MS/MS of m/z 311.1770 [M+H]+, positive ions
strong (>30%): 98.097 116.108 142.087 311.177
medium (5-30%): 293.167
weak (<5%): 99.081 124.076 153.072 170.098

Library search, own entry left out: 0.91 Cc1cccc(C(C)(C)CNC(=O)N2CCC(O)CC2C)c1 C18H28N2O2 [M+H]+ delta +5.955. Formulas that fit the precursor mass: C16H23FN2O3 (+1.5 ppm), C14H25F3N2S (+2.2 ppm), C12H22N8S (+2.9 ppm), C15H28ClFO3 (-4.4 ppm); 25 CHNOPSFCl formulas within 10 ppm. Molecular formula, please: C16H23FN2O3. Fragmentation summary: 293.167 C16H22FN2O2+; 170.098 C9H13FNO+; 142.087 C7H12NO2+; 116.108 C6H14NO+; 98.097 C6H12N+. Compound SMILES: C1C(C(C)O)CCN1C(=O)NCCc1ccc(F)c(OC)c1. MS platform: Bruker timsTOF Pro 2. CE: 20 eV. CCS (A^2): 167.3.
